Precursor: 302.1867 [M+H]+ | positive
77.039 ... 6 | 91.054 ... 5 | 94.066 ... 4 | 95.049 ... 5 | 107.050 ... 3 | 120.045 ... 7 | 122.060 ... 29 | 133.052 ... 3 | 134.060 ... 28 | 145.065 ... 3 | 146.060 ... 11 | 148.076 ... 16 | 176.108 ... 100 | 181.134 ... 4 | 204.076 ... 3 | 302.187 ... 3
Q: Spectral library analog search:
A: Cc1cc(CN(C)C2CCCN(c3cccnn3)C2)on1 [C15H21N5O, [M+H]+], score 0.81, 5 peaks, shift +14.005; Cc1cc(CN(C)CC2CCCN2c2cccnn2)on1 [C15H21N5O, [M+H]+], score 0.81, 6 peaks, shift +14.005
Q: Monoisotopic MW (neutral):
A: 301.1790
Q: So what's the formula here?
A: C17H23N3O2
Q: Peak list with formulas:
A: 176.108 C11H14NO+; 148.076 C9H10NO+; 146.060 C9H8NO+; 134.060 C8H8NO+; 122.060 C7H8NO+
Q: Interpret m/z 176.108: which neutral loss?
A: C6H10N2O
Q: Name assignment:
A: 2-(cyclopropylmethoxy)-N-{[3-(2-methylpropyl)-1,2,4-oxadiazol-5-yl]methyl}aniline
Q: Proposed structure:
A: CC(C)Cc1noc(CNc2ccccc2OCC2CC2)n1
Q: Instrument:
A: Bruker timsTOF Pro 2
Q: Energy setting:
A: stepped 20/40/60 eV
Q: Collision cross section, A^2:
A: 174.9
